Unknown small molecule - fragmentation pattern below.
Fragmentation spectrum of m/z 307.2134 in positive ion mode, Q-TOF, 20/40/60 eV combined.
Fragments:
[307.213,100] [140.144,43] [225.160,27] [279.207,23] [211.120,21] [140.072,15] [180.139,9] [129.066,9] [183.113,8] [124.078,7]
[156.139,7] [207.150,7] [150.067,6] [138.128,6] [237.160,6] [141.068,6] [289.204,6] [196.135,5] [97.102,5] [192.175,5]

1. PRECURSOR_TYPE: [M+H]+
2. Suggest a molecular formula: C16H26N4O2
3. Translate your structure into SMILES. O=C(c1cn(CC2CC2)nn1)N(CCO)CC1CCCCC1
